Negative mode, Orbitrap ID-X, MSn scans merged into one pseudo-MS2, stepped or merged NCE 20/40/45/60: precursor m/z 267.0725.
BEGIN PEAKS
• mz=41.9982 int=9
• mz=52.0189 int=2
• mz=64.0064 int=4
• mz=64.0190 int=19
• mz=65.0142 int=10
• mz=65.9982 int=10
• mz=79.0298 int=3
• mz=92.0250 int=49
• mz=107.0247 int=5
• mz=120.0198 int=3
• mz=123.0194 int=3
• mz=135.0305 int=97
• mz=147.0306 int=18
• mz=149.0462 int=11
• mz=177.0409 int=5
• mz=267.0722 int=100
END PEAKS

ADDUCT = [M-H]-
CANDIDATE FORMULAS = C12H19Cl2FO (+0.3 ppm), C11H19ClFO2P (+0.9 ppm), C9H15F2N2O3P (+3.5 ppm), C10H12N4O5 (-3.7 ppm), C9H18FN2O2PS (-4.8 ppm); 14 CHNOPSFCl formulas within 5 ppm
FORMULA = C10H12N4O5
CLASS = Nucleosides, nucleotides, and analogues / Pyrazolo3,4-dpyrimidine glycosides
SMILES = OCC1OC(n2ncc3c(O)ncnc32)C(O)C1O
